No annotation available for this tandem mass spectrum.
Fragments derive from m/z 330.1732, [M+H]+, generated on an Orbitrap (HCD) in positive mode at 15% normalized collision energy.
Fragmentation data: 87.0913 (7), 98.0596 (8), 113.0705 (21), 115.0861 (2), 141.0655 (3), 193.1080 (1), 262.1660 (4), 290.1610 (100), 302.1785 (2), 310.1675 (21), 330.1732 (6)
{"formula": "C14H21F2N5O2", "smiles": "CC(C)Cn1ncc(NC(=O)N2CCNC(=O)C2C)c1C(F)F"}
